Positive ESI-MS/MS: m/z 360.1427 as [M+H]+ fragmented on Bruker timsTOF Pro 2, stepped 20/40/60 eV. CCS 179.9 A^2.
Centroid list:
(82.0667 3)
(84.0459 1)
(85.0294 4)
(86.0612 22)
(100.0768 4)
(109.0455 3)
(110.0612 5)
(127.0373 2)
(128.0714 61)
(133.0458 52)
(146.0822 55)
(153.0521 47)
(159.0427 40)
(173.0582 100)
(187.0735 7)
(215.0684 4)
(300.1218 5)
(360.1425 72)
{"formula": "C17H20F3NO4", "smiles": "CC(CC(=O)N1CCOC(CC(=O)O)C1)c1ccc(C(F)(F)F)cc1", "name": "2-(4-{3-[4-(trifluoromethyl)phenyl]butanoyl}morpholin-2-yl)acetic acid"}
